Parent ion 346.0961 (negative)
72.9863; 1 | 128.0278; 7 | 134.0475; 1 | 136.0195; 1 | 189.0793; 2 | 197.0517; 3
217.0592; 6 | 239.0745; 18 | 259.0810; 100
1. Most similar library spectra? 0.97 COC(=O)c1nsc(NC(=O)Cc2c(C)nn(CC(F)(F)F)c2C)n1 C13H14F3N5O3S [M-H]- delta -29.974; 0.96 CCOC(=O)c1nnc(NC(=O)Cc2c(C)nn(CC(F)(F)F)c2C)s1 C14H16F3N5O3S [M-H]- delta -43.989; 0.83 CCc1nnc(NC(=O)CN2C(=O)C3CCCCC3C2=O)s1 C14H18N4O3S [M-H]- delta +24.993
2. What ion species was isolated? [M-H]-
3. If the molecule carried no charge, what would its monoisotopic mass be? 347.1028
4. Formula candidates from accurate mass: C15H20ClF2N3S (-0.2 ppm), C13H16F3N5OS (+1.8 ppm), C18H13N5O3 (+4.4 ppm), C15H17ClF3N3O (+6.2 ppm); 80 CHNOPSFCl formulas within 10 ppm
5. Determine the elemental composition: C13H16F3N5OS
6. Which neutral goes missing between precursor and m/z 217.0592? C4H7N3S
7. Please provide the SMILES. CCc1nnc(NC(=O)Cc2c(C)nn(CC(F)(F)F)c2C)s1
8. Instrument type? Bruker timsTOF Pro 2
9. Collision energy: 40 eV
10. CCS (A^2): 193.7
